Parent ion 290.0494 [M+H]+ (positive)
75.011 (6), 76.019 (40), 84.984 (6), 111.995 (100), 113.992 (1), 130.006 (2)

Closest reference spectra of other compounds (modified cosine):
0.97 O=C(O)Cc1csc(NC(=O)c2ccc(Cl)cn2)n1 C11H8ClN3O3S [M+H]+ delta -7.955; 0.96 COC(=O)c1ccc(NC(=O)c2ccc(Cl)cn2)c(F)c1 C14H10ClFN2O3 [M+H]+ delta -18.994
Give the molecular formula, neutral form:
C14H9ClFN3O
What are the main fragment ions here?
111.995 C5H3ClN+; 76.019 C5H2N+; 75.011 C5HN+
rdbe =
11
What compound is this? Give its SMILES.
c1cc(C(=O)N(C)c2ccc(F)cc2C#N)ncc1Cl
Instrument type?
Bruker timsTOF Pro 2
CE:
60 eV
Collision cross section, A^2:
160.3
